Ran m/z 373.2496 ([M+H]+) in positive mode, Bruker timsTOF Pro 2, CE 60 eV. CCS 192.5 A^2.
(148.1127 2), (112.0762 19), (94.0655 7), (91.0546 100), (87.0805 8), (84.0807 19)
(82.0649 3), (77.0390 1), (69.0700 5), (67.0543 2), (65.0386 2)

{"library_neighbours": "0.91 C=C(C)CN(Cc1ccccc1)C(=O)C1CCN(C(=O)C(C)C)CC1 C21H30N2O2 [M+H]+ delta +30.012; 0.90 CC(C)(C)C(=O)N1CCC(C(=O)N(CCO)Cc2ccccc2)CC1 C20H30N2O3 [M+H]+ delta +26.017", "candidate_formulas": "C17H35F3N2OS (+0.3 ppm), C22H32N2O3 (+2.8 ppm), C16H33N6O2P (+5.5 ppm), C27H32O (-8.0 ppm), C18H28N8O (+10.0 ppm); 29 CHNOPSFCl formulas within 10 ppm", "formula": "C22H32N2O3", "fragments": "112.0762 C6H10NO+; 94.0655 C6H8N+; 91.0546 C7H7+; 87.0805 C5H11O+; 84.0807 C5H10N+; 82.0649 C5H8N+; 69.0700 C5H9+", "smiles": "CC(C)C(C)(O)C(=O)N1CCC(C(=O)N(Cc2ccccc2)C2CC2)CC1"}
